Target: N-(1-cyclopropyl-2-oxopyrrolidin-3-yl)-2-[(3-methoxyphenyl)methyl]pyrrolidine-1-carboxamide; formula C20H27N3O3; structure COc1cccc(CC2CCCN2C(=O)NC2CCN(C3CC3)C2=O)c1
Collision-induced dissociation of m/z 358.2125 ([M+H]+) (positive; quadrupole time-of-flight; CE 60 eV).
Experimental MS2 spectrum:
70.065	37
91.054	36
121.065	100
147.081	18
149.060	14
157.089	12
158.068	15
175.099	20
185.084	17
190.123	29
200.108	28
218.118	23
Collision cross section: 179.8
